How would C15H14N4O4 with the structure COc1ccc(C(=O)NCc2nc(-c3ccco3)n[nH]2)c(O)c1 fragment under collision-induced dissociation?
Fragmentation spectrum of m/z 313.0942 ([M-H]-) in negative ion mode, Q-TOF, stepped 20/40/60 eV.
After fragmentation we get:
strong (>30%): 166.051 313.094
medium (5-30%): 151.028 133.017 163.063 148.040 105.021 121.029 108.021
weak (<5%): 134.036
Ion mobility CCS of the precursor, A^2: 186.7
